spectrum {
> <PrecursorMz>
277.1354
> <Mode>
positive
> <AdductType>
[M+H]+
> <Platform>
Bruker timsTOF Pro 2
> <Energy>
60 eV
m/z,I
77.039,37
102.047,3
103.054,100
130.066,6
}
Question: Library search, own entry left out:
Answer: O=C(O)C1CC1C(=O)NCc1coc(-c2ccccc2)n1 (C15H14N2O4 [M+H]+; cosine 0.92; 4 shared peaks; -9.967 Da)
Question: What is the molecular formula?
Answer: C15H17FN2O2
Question: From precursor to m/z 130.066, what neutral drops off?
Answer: C6H10FNO2
Question: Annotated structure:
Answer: OCC1CC(F)CN1Cc1coc(-c2ccccc2)n1
Question: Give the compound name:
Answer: [(2S,4S)-4-fluoro-1-[(2-phenyl-1,3-oxazol-4-yl)methyl]pyrrolidin-2-yl]methanol
